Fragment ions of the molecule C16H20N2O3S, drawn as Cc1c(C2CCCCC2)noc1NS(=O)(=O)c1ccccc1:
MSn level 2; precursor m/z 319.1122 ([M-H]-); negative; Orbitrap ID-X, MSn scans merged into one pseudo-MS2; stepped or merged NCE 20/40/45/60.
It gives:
156.012	100
319.112	98
92.050	55
78.973	30
61.971	18
141.001	17
79.981	17
63.962	15
93.035	10
41.998	8
77.966	4
177.103	2
